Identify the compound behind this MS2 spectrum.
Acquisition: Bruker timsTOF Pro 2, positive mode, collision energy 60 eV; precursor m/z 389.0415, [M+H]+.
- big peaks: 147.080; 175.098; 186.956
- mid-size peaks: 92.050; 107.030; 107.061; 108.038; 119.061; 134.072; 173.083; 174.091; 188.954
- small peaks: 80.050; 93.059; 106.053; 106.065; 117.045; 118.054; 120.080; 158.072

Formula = C17H14BrFN4O
Smiles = Cc1nc(-c2cccc(NC(=O)Cc3cc(Br)ccc3F)c2)n[nH]1
Name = 2-(5-bromo-2-fluorophenyl)-N-[3-(5-methyl-1H-1,2,4-triazol-3-yl)phenyl]acetamide
